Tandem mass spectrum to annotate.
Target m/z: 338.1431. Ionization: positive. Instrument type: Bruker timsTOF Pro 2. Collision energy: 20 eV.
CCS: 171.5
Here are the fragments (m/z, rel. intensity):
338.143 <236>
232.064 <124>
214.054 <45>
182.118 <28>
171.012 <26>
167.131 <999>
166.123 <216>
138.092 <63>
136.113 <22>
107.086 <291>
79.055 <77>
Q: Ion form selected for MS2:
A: [M+H]+
Q: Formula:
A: C17H23NO4S
Q: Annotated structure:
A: COc1ccccc1S(=O)(=O)N1CCOC2(CC3CCC2C3)C1
